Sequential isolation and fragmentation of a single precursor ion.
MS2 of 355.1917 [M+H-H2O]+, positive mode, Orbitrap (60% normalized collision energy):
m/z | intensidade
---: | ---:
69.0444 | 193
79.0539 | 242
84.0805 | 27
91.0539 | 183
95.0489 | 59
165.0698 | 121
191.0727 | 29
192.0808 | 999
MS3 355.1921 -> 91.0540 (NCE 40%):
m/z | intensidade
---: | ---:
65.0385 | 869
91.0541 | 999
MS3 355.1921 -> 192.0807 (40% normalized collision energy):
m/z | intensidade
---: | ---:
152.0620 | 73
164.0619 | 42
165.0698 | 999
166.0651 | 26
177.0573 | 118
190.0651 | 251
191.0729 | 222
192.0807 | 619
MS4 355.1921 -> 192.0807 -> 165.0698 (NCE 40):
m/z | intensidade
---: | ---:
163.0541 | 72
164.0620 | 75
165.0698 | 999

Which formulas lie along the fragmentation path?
C23H23N4+ -(C16H16N4)-> C7H7+
C23H23N4+ -(C9H13N3)-> C14H10N+ -(CHN)-> C13H9+
Q: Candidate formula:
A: C23H24N4O
Q: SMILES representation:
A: N#Cc1ccccc1-c1ccc(CNC2CC(Cn3cccn3)CC2O)cc1
